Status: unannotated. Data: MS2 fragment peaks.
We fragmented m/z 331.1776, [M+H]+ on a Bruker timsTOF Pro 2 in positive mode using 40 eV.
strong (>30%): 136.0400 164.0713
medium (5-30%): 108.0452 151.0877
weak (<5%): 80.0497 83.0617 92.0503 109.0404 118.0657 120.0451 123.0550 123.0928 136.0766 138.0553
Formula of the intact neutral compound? C17H22N4O3. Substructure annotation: amide; pyridine; pyrazole. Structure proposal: CCOc1nc(C)ccc1C(=O)NC1CCOC1c1ccnn1C.
